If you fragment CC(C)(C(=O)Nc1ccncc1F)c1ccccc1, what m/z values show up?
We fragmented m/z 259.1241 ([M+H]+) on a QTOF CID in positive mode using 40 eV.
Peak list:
mass|Int. [%]|Annotation
91.055|100|
96.025|2|C5H3FN+
113.052|80|C5H6FN2+
114.036|3|
119.086|71|
Ion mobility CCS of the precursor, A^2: 159.7
